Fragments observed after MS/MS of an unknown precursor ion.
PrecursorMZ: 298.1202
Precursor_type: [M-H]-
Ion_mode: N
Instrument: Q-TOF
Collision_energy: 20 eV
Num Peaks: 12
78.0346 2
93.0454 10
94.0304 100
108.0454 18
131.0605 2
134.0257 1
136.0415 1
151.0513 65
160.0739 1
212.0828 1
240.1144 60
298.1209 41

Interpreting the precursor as [M-H]- gives M = 298.1202 + 1.0073, i.e. 299.1275 Da.
32 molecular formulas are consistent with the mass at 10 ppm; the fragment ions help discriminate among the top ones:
C9H17N9OS -0.7 ppm, 100%
C16H17N3O3 +1.6 ppm, 100%
C13H18FN3O4 -2.2 ppm, 100%
C11H18ClN7O +4.5 ppm, 100%
Equal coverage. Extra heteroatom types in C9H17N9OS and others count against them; C16H17N3O3 stands (+1.6 ppm, RDBE 10).
Assigned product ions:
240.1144 C14H14N3O-, loss of C2H2O2
151.0513 C7H7N2O2-, loss of C9H9NO
108.0454 C6H6NO-, loss of C10H10N2O2
94.0304 C5H4NO-, loss of C11H12N2O2
Record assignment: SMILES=O=C(COc1cccnc1)NC1CCOC1c1cccnc1; formula=C16H17N3O3
